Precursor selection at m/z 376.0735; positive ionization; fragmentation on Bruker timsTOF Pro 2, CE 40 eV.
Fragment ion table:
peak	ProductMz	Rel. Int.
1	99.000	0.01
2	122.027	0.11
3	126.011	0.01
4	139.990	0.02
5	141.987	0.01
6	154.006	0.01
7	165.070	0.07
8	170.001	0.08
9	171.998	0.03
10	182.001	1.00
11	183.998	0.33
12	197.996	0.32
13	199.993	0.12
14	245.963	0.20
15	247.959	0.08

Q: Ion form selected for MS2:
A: [M+H]+
Q: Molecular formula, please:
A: C14H18ClN3O5S
Q: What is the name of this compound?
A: N-ethyl-2-(N-ethyl-6-chloro-3-oxo-3,4-dihydro-2H-1,4-benzoxazine-7-sulfonamido)acetamide
Q: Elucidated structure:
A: CCNC(=O)CN(CC)S(=O)(=O)c1cc2c(cc1Cl)NC(=O)CO2
